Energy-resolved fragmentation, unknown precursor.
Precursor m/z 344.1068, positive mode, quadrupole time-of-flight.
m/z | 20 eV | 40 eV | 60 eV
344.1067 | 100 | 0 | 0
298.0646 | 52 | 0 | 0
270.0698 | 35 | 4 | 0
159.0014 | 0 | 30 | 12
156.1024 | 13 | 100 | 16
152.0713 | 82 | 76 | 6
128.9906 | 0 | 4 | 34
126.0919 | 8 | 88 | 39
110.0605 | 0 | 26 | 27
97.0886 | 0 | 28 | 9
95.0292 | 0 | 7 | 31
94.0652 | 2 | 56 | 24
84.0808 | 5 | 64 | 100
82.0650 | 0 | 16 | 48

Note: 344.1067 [C16H20ClFNO4+] is the top peak at low CE, replaced by 84.0808 [C5H10N+] once the energy is high.
ADDUCT: [M+H]+
FORMULA: C16H19ClFNO4
SMILES: CCOC(=O)C1CCCN(C(=O)COc2ccc(F)cc2Cl)C1
